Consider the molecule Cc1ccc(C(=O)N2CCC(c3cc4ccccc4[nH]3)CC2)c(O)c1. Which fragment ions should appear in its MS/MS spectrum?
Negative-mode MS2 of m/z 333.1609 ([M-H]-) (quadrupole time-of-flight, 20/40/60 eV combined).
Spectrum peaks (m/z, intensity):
199.1247:999 (C13H15N2-)
333.1615:859 (C21H21N2O2-)
197.1097:134 (C13H13N2-)
170.0980:117 (C12H12N-)
142.0666:94 (C10H8N-)
155.0740:52 (C11H9N-)
168.0824:48 (C12H10N-)
150.0566:37 (C8H8NO2-)
132.0461:35 (C8H6NO-)
107.0510:23 (C7H7O-)
116.0503:22 (C8H6N-)
CCS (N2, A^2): 183.2
